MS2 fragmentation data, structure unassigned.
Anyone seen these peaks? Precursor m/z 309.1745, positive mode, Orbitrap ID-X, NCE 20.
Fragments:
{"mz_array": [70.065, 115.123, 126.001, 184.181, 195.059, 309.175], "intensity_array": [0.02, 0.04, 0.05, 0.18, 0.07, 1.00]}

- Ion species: [M+H]+
- Annotated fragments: 195.059 C9H11N2OS+, 184.181 C10H22N3+, 126.001 C5H4NOS+, 115.123 C6H15N2+
- Calculated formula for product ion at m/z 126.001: C5H4NOS+
- Which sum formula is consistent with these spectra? C15H24N4OS
- What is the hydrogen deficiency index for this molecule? 6
- Functional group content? amide, tertiary amine, piperazine, pyrrolidine, thiazole
- Structure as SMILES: CCN1CCN(C2CCN(C(=O)Cc3cncs3)C2)CC1
- Assigned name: 1-[3-(4-ethylpiperazin-1-yl)pyrrolidin-1-yl]-2-(1,3-thiazol-5-yl)ethan-1-one
